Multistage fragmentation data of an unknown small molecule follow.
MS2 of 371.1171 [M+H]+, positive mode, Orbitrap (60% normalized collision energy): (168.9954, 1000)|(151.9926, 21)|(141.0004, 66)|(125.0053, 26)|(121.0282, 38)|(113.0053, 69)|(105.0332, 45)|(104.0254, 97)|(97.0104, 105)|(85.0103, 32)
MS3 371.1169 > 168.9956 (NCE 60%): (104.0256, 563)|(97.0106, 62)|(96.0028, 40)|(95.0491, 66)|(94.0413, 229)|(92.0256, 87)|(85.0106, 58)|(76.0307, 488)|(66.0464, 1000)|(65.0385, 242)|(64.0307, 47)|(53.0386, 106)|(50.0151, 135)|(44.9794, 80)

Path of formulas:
C18H19N4O3S+ -(C11H14N4)-> C7H5O3S+
{"formula": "C18H18N4O3S", "name": "2-(propane-2-sulfonyl)-N-[3-(4H-1,2,4-triazol-3-yl)phenyl]benzamide", "smiles": "CC(C)S(=O)(=O)c1ccccc1C(=O)Nc1cccc(-c2ncn[nH]2)c1"}
